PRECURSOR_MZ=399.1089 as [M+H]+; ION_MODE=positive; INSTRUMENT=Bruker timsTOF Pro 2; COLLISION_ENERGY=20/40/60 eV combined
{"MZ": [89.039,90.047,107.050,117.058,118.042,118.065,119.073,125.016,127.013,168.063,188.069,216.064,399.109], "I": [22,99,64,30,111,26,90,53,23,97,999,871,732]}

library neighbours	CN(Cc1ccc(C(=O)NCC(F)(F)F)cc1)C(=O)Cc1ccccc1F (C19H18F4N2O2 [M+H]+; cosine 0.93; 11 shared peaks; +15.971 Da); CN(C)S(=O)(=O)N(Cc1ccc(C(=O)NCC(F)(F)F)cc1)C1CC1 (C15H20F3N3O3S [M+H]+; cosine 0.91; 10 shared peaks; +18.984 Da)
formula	C19H18ClF3N2O2
smiles	CN(Cc1ccc(C(=O)NCC(F)(F)F)cc1)C(=O)Cc1ccc(Cl)cc1
